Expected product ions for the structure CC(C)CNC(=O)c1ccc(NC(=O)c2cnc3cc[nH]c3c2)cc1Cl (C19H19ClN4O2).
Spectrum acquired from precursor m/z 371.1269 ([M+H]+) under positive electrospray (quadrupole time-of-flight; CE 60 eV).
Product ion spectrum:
over 30%: [117.045,145.040,154.006]
5 to 30%: [90.035,119.061,126.011,271.051]
CCS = 187.0
